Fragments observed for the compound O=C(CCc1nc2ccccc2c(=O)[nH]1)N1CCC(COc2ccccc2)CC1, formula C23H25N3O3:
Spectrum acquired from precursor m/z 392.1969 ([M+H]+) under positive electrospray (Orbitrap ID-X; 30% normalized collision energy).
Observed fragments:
INTENSE	192.138, 201.066
MODERATE	98.096
